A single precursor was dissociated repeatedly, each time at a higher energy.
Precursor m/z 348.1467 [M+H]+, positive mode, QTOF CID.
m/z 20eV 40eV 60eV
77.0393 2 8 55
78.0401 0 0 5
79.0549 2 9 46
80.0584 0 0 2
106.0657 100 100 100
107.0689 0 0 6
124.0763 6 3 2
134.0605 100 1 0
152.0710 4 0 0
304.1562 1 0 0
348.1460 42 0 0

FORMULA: C19H17N5O2
SMILES: Cc1cnc(-c2nc(-c3cccc(-n4c(C)c[nH]c4=O)c3)no2)c(C)c1
